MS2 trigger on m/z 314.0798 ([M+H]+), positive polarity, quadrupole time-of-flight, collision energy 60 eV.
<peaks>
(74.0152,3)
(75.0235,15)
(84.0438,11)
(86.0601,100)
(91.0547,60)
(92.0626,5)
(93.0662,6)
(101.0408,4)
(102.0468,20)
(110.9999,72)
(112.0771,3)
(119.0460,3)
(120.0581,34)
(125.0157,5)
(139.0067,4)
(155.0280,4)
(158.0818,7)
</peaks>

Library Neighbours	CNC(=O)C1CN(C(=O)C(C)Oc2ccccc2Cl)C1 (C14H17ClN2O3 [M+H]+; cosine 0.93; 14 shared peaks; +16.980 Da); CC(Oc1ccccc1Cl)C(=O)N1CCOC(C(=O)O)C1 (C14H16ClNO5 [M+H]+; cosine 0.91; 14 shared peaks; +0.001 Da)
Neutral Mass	313.0717
Formula	C14H16ClNO5
Precursor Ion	C14H17ClNO5+
Diagnostic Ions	125.0157 = chlorobenzyl
Smiles	CC(Oc1ccccc1Cl)C(=O)N1CCOCC1C(=O)O
